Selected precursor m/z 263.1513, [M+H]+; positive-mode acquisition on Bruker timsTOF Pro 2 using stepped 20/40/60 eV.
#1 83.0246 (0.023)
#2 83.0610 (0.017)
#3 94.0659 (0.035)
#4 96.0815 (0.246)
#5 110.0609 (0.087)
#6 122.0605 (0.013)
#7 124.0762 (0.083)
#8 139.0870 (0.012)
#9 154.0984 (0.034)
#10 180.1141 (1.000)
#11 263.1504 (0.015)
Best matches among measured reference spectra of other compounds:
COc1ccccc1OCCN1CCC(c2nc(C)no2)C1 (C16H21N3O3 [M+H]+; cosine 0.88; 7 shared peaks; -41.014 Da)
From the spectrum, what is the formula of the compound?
C13H18N4O2
Identify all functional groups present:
tertiary amine, pyrrolidine
Which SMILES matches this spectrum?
Cc1noc(C2CCN(C(C)c3ncc(C)o3)C2)n1
